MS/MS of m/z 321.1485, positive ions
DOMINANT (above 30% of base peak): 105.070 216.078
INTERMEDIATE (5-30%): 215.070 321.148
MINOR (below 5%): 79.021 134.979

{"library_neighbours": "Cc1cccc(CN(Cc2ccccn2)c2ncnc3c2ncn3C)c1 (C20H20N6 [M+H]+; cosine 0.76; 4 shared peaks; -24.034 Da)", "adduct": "[M+H]+", "candidate_formulas": "C21H20O3 (-0.1 ppm), C8H19F3N6O4 (-2.4 ppm), C16H29ClS2 (+4.1 ppm); 22 CHNOPSFCl formulas within 5 ppm", "formula": "C21H20O3", "groups": "benzene ring", "smiles": "Cc1cccc(COc2cc(C)cc3oc(=O)c4c(c23)CCC4)c1", "instrument": "Orbitrap ID-X", "collision_energy": "30% (normalized)"}
